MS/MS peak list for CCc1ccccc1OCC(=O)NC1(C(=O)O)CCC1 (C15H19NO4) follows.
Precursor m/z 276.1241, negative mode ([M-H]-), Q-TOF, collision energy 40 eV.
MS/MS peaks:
121.066 : 100 (C8H9O-) / 106.042 : 28 (C7H6O-) / 114.056 : 16 (C5H8NO2-) / 126.019 : 6 (C5H4NO3-) / 124.040 : 5 (C6H6NO2-) / 86.025 : 3 (C3H4NO2-) / 96.045 : 3 (C5H6NO-) / 161.060 : 3 (C10H9O2-)
CCS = 170.3
